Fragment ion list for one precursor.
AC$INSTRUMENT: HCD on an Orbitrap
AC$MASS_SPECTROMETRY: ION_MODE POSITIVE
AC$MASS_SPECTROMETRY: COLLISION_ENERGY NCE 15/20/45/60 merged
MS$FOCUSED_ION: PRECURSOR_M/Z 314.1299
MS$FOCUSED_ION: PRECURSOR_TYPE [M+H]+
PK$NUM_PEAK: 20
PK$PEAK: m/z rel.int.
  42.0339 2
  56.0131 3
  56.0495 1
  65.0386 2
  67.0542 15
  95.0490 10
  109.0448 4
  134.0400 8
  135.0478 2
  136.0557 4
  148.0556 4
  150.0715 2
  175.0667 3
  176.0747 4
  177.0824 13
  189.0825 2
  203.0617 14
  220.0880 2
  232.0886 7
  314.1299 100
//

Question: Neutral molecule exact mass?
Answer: 313.1227
Question: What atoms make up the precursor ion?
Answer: C17H17FN3O2+
Question: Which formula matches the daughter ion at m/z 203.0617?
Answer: C11H8FN2O+
Question: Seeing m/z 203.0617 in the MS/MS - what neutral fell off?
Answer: C6H9NO
Question: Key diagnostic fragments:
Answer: 109.0448 = fluorobenzyl
Question: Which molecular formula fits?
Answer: C17H16FN3O2
Question: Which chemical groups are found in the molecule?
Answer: amide, benzene ring, furan, pyrazole, aryl fluoride
Question: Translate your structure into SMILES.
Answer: Cn1nc(-c2ccc(F)cc2)cc1C(=O)NCCc1ccoc1
